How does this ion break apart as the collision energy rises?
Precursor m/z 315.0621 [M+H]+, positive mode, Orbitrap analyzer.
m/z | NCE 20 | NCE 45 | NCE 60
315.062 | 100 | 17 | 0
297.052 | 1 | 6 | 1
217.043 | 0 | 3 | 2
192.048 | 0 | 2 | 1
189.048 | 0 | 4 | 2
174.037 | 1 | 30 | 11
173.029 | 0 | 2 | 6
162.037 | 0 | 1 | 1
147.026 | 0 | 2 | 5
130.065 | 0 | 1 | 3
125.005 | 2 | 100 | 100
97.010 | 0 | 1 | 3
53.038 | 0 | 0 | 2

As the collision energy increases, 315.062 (C16H15N2OS2+) gives way to 125.005 (C6H5OS+) as the dominant ion.
1. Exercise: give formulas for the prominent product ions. 174.037 C10H8NS+, 125.005 C6H5OS+
2. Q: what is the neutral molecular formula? C16H14N2OS2
3. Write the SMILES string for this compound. Cc1ccc(C(=O)NCc2cncc(-c3cccs3)c2)s1
